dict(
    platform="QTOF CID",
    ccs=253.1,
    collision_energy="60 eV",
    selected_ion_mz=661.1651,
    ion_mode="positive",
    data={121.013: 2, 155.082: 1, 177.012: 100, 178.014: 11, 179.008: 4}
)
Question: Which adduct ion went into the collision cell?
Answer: [2M+H]+
Question: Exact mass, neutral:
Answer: 330.0787
Question: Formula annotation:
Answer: C15H14N4O3S
Question: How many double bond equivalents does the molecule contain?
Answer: 11
Question: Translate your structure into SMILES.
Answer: O=C1CC(N(C(=O)c2cc(-c3cccs3)n[nH]2)C2CC2)C(=O)N1
